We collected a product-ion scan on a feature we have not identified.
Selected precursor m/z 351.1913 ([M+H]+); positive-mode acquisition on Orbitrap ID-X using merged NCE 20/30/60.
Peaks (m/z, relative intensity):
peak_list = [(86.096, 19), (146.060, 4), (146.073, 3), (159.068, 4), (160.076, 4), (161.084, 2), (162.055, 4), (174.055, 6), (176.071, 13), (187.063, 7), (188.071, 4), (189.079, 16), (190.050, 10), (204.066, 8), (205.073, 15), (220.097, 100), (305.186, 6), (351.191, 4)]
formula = C18H26N2O5
smiles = COc1cc2c(cc1OC)CN(C(=O)NC(CC(C)C)C(=O)O)CC2
